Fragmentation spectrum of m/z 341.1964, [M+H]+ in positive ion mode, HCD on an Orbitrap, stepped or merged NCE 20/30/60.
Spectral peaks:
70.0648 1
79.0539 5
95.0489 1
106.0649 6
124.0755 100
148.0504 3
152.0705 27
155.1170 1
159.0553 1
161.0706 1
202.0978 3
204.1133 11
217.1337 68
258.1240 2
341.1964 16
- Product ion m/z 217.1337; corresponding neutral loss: C6H8N2O
- Chemical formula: C19H24N4O2
- Identify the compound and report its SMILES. Cc1cnc(C(=O)N2CCCCC2c2nnc(C3CCC3)o2)c(C)c1
